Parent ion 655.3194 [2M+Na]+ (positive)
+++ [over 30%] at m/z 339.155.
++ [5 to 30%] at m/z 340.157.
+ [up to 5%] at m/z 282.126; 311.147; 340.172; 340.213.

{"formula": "C15H20N6O2", "rdbe": "9", "instrument": "Bruker timsTOF Pro 2", "collision_energy": "40 eV", "ccs": "250.6"}
